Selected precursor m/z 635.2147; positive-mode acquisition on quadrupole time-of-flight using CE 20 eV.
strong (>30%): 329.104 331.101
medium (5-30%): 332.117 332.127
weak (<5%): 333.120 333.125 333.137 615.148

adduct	[2M+Na]+
neutral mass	306.1135
formula	C16H19ClN2O2
precursor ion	C32H38Cl2N4NaO4+
rdbe	8
